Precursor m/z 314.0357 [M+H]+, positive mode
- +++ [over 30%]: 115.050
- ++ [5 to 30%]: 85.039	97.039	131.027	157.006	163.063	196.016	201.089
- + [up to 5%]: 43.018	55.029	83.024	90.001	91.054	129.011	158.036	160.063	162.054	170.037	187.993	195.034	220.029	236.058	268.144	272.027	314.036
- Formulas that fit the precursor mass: C12H12ClN3O3S (-1.2 ppm), C7H13Cl2N7OS (+1.6 ppm), C9H10ClF2N3O5 (+2.3 ppm), C7H15ClF3N3OS2 (-4.1 ppm); 41 CHNOPSFCl formulas within 5 ppm
- Elemental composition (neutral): C12H12ClN3O3S
- Interpreted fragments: 196.016 C9H7ClNO2+, 157.006 C5H5N2O2S+, 131.027 C4H7N2OS+
- Detected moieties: amide, methoxy, thioether, benzene ring, aryl chloride
- Connectivity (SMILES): c1(Cl)cc(NC(=O)CSc2nnc(C)o2)ccc1OC
- MS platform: Orbitrap ID-X
- Which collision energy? NCE 30%
